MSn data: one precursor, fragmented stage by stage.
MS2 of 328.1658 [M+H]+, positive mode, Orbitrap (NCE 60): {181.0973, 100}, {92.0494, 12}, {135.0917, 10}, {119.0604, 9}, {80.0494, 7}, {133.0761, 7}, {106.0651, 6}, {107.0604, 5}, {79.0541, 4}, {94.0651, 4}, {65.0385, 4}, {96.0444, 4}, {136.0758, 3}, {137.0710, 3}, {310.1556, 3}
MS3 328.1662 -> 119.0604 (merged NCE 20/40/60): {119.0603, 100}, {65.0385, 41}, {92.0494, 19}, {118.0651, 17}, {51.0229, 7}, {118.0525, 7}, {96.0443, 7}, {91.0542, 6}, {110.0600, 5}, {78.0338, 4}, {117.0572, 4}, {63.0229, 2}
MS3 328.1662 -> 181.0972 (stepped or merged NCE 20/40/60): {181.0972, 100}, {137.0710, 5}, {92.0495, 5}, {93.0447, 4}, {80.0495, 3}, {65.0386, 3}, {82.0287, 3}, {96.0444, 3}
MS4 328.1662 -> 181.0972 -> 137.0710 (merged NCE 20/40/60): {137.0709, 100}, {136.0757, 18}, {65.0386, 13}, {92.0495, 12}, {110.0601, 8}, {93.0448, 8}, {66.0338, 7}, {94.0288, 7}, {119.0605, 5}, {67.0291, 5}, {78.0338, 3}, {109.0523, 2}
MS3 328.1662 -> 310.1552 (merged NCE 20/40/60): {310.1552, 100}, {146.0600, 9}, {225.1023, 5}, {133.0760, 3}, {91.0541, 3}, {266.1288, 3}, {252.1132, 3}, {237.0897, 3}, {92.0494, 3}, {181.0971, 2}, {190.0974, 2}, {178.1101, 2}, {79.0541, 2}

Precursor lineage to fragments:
C18H22N3O3+ -(C11H15NO3)-> C7H7N2+
C18H22N3O3+ -(H2O)-> C18H20N3O2+
formula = C18H21N3O3
smiles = COc1ccc(C)cc1NC(=O)c1cc(N2CCOCC2)ccn1
